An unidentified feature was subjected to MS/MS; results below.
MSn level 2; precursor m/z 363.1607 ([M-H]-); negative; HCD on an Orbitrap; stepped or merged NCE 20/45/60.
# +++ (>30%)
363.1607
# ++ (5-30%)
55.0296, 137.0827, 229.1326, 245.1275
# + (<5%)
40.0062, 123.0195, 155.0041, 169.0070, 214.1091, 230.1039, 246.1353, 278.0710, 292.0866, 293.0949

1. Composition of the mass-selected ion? C16H23N6O2S-
2. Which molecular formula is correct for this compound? C16H24N6O2S
3. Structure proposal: CC(C)c1nnc(CNc2ccc(S(=O)(=O)N3CCCC3)cn2)n1C
